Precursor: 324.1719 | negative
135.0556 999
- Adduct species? [M-H]-
- What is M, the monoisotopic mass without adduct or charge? 325.1790
- Candidate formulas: C11H25ClFN7O (-0.4 ppm), C19H23N3O2 (+0.5 ppm), C12H23N9S (-1.6 ppm), C14H26F3N3S (-2.4 ppm), C16H24FN3O3 (-3.1 ppm); 13 CHNOPSFCl formulas within 5 ppm
- Candidate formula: C19H23N3O2
- Substructures: amide, benzene ring, pyrimidine
- Which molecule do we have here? N-[2-(4-cyclopropyl-6-oxo-1,6-dihydropyrimidin-1-yl)ethyl]-2-phenylbutanamide
- Propose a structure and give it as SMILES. CCC(C(=O)NCCn1cnc(C2CC2)cc1=O)c1ccccc1
- Instrument: Orbitrap ID-X
- Collision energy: NCE 30%
